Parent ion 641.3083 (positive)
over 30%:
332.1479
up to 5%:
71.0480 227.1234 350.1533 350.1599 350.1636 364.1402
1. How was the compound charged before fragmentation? [2M+Na]+
2. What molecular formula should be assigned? C17H19N5O
3. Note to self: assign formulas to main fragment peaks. 332.1479 C17H19N5NaO+
4. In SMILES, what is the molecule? CC(C1CC1)N(C)C(=O)c1ccc(-n2ncc(C#N)c2N)cc1
5. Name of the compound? 4-(5-amino-4-cyano-1H-pyrazol-1-yl)-N-(1-cyclopropylethyl)-N-methylbenzamide
6. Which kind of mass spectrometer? Bruker timsTOF Pro 2
7. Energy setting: stepped 20/40/60 eV
8. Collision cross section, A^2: 266.2
